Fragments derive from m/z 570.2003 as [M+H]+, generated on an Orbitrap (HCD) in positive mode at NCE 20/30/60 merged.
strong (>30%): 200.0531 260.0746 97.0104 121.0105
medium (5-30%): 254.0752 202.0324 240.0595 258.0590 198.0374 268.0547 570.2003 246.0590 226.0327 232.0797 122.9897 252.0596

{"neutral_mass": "569.1919", "formula": "C31H31N5O2S2", "rdbe": "19", "class": "Anilides", "groups": "amide, methoxy, tertiary amine, benzene ring, pyridine, pyrrolidine, thiazole", "smiles": "COCCCc1sc(-c2ccccc2)nc1C(=O)Nc1ccccc1-c1nc2cc(CN3CCCC3)cnc2s1"}
